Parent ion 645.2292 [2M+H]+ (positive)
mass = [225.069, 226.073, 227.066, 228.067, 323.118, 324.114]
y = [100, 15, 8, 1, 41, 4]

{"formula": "C14H18N4O3S", "fragments": "323.118 C14H19N4O3S+, 225.069 C10H13N2O2S+", "smiles": "CCc1noc(CN2CCCc3ccc(S(N)(=O)=O)cc32)n1", "instrument": "Bruker timsTOF Pro 2", "collision_energy": "20/40/60 eV combined", "ccs": "232.6"}
